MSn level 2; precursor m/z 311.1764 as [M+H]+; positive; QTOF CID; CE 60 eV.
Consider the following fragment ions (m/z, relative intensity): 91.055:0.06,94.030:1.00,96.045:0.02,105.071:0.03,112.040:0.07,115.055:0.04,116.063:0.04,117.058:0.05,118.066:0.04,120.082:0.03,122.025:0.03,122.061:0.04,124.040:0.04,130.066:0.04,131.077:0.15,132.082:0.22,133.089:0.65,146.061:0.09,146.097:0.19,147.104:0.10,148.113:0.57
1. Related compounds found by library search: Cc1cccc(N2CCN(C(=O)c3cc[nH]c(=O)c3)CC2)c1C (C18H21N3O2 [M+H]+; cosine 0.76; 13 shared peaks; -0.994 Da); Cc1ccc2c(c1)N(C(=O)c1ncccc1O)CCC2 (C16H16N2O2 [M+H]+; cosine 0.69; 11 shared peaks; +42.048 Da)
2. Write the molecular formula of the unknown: C19H22N2O2
3. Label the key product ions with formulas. 148.113 C10H14N+, 147.104 C10H13N+, 146.097 C10H12N+, 146.061 C9H8NO+, 133.089 C9H11N+, 132.082 C9H10N+, 94.030 C5H4NO+, 91.055 C7H7+
4. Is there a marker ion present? 91.055 = benzyl/tropylium
5. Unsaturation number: 10
6. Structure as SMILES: Cc1cc2c(cc1C)N(C(=O)c1ncccc1OC(C)C)CC2
